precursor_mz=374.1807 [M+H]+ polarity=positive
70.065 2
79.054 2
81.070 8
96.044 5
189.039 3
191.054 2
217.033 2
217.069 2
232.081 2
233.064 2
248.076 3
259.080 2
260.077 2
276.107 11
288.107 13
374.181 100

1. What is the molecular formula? C16H22F3N5O2
2. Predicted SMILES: CCOc1cc(CN(C)CC2CCCCO2)nc2nc(C(F)(F)F)nn12
3. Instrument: Bruker timsTOF Pro 2
4. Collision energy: 20/40/60 eV combined
5. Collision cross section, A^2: 184.7
